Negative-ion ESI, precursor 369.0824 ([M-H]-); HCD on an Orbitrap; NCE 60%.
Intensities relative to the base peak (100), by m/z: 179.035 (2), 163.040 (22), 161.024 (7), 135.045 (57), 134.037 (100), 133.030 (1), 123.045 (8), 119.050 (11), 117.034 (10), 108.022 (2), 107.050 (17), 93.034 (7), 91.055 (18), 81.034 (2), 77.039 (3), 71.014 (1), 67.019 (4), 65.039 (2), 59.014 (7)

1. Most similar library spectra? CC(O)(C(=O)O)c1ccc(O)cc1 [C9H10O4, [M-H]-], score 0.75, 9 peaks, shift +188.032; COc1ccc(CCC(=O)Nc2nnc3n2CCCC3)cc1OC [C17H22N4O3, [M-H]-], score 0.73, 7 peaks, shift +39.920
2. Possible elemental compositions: C10H16F6N4O2S (-0.4 ppm), C9H19Cl2F3N6O2 (-0.5 ppm), C16H18O10 (-0.9 ppm), C12H15ClN8O4 (-2.2 ppm), C15H16F2N4O3S (-3.9 ppm); 70 CHNOPSFCl formulas within 5 ppm
3. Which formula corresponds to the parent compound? C16H18O10
4. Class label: Organic oxygen compounds > Organooxygen compounds > Carbohydrates and carbohydrate conjugates
5. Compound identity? Thyrsifloside
6. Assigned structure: O=C(O)C=Cc1cc2c(cc1OC1OC(CO)C(O)C(O)C1O)OCO2
